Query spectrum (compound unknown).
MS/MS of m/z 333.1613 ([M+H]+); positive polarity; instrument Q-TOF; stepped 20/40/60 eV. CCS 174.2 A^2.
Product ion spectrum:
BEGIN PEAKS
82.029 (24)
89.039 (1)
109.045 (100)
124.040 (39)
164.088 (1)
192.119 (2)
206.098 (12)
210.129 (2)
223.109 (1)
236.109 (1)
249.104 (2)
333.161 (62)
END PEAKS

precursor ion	C18H22FN2O3+
diagnostic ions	109.045 = fluorobenzyl
formula	C18H21FN2O3
rdbe	9
smiles	Cc1noc(C)c1C(=O)N(Cc1cccc(F)c1)CC1CCCO1
name	N-[(3-fluorophenyl)methyl]-3,5-dimethyl-N-[(oxolan-2-yl)methyl]-1,2-oxazole-4-carboxamide
